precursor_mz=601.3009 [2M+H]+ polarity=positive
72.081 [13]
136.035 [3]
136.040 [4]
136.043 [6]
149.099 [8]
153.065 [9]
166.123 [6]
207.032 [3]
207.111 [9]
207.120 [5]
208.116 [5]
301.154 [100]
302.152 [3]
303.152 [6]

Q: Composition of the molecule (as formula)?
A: C17H20N2O3
Q: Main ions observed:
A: 301.154 C17H21N2O3+, 207.111 C11H15N2O2+, 166.123 C10H16NO+, 153.065 C7H9N2O2+, 72.081 C4H10N+
Q: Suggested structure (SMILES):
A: Cc1cc(=O)c(C(=O)NC(C)C(C)Oc2ccccc2)c[nH]1
Q: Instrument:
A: Bruker timsTOF Pro 2
Q: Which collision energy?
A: stepped 20/40/60 eV
Q: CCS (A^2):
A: 235.1
